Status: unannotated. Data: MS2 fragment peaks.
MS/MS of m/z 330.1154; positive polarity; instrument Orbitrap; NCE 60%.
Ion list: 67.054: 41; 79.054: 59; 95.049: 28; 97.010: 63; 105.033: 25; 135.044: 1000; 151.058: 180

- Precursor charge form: [M+H]+
- Elemental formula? C18H19NO3S
- SMILES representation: O=C(NCc1ccc2c(c1)OCO2)C1(c2cccs2)CCCC1
